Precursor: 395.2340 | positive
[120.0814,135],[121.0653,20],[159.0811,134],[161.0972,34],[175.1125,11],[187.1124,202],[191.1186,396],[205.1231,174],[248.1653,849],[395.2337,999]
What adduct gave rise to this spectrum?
[M+H]+
Formula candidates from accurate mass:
C24H30N2O3 (+2.7 ppm), C21H34ClF3O (+4.3 ppm), C19H31ClN6O (+4.9 ppm); 53 CHNOPSFCl formulas within 10 ppm
Anyone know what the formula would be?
C24H30N2O3
Index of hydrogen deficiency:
11
Identify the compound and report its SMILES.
COc1ccc(C2(CNC(C)C(=O)N3CCc4ccccc43)CCOCC2)cc1
Which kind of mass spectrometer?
Bruker timsTOF Pro 2
Energy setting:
20 eV
CCS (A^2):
202.6
